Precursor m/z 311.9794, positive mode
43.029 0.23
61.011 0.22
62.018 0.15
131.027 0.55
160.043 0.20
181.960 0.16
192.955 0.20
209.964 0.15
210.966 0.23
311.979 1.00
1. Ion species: [M+H]+
2. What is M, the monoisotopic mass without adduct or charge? 310.9728
3. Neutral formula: C11H10BrN3OS
4. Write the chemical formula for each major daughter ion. 181.960 C7H5BrN+; 131.027 C4H7N2OS+; 62.018 C2H6S+; 61.011 C2H5S+; 43.029 CH3N2+
5. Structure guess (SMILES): N(N=Cc1cccc(Br)c1)C1=NC(=O)C(C)S1
6. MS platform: Orbitrap ID-X, MSn scans merged into one pseudo-MS2
7. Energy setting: merged NCE 20/30/40/60
